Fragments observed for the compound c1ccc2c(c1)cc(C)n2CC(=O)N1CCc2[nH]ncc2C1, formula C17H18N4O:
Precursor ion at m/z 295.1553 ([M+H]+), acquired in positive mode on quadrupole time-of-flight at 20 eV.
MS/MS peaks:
295.156; I=1000 (C17H19N4O+) | 144.081; I=678 (C10H10N+) | 122.072; I=127 (C6H8N3+)
146.097; I=86 (C10H12N+) | 267.161; I=65 (C16H19N4+) | 250.134; I=34
130.066; I=33 (C9H8N+) | 136.088; I=29 (C7H10N3+) | 277.145; I=29 (C17H17N4+)
158.097; I=25 | 184.076; I=22 (C12H10NO+) | 107.061; I=20 (C6H7N2+)
